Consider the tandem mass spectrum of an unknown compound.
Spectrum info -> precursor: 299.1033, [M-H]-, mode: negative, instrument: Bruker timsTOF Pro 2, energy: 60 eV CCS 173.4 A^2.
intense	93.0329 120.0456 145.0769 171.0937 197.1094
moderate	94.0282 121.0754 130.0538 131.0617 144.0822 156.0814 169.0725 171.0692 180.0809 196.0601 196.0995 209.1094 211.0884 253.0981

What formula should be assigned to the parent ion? C16H15N2O4-
Peak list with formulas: 209.1094 C14H13N2-, 197.1094 C13H13N2-, 171.0937 C11H11N2-, 145.0769 C9H9N2-, 130.0538 C8H6N2-, 120.0456 C7H6NO-, 94.0282 C5H4NO-, 93.0329 C6H5O-
Identify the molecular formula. C16H16N2O4
Which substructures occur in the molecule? carboxylic acid; amide; pyridine; furan
Translate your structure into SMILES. Cc1cnc(C(=O)N2CCc3occc3C2C(=O)O)cc1C
Library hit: 5-(4,5-dimethylpyridine-2-carbonyl)-4H,5H,6H,7H-furo[3,2-c]pyridine-4-carboxylic acid
